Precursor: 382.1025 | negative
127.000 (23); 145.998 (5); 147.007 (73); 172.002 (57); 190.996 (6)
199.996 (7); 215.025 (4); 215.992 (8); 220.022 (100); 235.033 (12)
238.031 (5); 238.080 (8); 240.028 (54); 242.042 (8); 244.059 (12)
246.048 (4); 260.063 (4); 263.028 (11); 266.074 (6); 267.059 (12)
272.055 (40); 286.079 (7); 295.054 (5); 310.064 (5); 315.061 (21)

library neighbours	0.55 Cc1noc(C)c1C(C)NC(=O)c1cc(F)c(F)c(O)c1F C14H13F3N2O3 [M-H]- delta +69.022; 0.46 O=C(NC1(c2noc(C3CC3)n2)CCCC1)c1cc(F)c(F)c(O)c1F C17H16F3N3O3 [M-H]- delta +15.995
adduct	[M-H]-
candidate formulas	C17H16F3N3O4 (+1.3 ppm), C25H18ClNO (+5.4 ppm), C10H21F3N3O7P (+7.5 ppm), C13H23Cl2N5O4 (-7.7 ppm), C16H24Cl2FNO4 (+8.2 ppm); 138 CHNOPSFCl formulas within 10 ppm
formula	C17H16F3N3O4
fragments	272.055 C12H9F3NO3-, 240.028 C11H5F3NO2-, 172.002 C7HF3NO-, 147.007 C6H2F3O-, 127.000 C6HF2O-
smiles	COC1CC(c2nc(C3CC3)no2)N(C(=O)c2cc(F)c(F)c(O)c2F)C1
instrument	Bruker timsTOF Pro 2
collision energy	40 eV
ccs	189.6
